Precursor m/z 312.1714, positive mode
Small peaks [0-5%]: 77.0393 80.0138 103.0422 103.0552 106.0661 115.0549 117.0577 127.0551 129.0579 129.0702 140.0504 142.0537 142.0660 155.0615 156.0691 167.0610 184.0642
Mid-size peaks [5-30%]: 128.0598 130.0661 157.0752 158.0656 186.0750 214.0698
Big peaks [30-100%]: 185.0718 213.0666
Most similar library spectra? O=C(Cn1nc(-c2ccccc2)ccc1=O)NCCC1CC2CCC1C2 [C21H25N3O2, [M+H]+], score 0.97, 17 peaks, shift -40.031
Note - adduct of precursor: [M+H]+
If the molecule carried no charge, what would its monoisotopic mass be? 311.1634
Empirical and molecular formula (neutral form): C18H21N3O2
Major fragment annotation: 213.0666 C12H9N2O2+; 185.0718 C11H9N2O+; 157.0752 C10H9N2+
Any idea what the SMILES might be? n1c(-c2ccccc2)ccc(=O)n1CC(=O)NCC1CCCC1
What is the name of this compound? N-(cyclopentylmethyl)-2-(6-oxo-3-phenyl-1,6-dihydropyridazin-1-yl)acetamide
Which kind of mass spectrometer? Bruker timsTOF Pro 2
Collision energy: stepped 20/40/60 eV
CCS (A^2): 180.5
